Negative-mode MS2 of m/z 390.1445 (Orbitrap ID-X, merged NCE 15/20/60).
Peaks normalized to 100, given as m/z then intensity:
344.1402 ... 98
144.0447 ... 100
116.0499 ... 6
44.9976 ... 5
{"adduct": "[M+HCOO]-", "precursor_ion": "C22H20N3O4-", "formula": "C21H19N3O2", "rdbe": "14", "smiles": "Cn1cc(CCNC(=O)c2cc(=O)[nH]c3ccccc23)c2ccccc21"}
